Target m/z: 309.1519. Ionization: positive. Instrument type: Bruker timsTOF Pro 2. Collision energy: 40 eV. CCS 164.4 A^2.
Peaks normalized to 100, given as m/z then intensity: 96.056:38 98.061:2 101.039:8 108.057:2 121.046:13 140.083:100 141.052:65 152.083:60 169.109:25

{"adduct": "[M+H]+", "formula": "C15H18F2N4O", "fragments": "152.083 C7H10N3O+, 141.052 C8H7F2+, 140.083 C6H10N3O+", "smiles": "CC(NCc1nnc2n1CCOCC2)c1ccc(F)cc1F"}
